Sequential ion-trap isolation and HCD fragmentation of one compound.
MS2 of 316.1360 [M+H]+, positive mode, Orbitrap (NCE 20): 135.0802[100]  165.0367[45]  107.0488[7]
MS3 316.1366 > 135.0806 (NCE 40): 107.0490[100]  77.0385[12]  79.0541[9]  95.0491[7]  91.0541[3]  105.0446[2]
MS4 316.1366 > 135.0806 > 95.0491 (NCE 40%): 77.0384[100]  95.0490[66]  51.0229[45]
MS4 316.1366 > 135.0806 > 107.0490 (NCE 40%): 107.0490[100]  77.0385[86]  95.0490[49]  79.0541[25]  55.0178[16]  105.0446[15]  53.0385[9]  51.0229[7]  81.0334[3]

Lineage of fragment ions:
C18H22NO2S+ -(C9H11NOS)-> C9H11O+ -(C3H4)-> C6H7O+
C18H22NO2S+ -(C9H11NOS)-> C9H11O+ -(C2H4)-> C7H7O+
Question: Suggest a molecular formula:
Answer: C18H21NO2S
Question: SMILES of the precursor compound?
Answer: CCOc1ccc(CNC(=O)c2cc3c(s2)CCCC3)cc1
